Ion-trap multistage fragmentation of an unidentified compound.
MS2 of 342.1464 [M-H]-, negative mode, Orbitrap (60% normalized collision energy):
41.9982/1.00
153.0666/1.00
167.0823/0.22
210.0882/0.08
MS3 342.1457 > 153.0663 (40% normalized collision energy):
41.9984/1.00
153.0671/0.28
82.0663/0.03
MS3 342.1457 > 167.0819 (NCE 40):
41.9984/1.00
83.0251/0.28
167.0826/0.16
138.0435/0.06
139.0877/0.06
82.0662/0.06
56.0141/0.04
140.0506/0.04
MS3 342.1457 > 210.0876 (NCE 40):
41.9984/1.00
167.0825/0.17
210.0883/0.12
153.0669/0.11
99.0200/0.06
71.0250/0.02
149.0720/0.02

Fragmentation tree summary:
C18H20N3O4- -(C11H11NO2)-> C7H9N2O2-
C18H20N3O4- -(C10H9NO2)-> C8H11N2O2-
C18H20N3O4- -(C9H8O)-> C9H12N3O3-
Q: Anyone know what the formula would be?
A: C18H21N3O4
Q: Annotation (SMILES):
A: O=C1NC2(CCCC2)C(=O)N1CC(=O)NC1c2ccccc2CC1O
